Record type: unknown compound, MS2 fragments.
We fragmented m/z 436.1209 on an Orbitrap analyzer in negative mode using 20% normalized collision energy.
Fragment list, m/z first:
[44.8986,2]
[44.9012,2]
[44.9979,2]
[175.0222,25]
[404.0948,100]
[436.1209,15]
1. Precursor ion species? [M-H]-
2. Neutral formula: C24H23NO5S
3. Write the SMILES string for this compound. c12ccsc1c(CC(OC)C(=O)O)ccc2OCCc1nc(-c2ccccc2)oc1C
4. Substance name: Aleglitazar
